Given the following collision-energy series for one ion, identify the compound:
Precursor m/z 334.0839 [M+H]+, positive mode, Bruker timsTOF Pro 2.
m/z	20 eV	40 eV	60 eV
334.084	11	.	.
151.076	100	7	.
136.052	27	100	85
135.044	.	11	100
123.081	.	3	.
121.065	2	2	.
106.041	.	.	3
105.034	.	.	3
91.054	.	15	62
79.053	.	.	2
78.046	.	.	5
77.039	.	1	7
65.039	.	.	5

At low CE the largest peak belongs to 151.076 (C9H11O2+); by high CE, 135.044 (C8H7O2+) is largest.
What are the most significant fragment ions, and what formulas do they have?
151.076 C9H11O2+; 135.044 C8H7O2+; 91.054 C7H7+
Formula:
C13H14F3N3O2S
SMILES:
COc1cccc(CNc2nnc(CC(F)(F)F)s2)c1OC
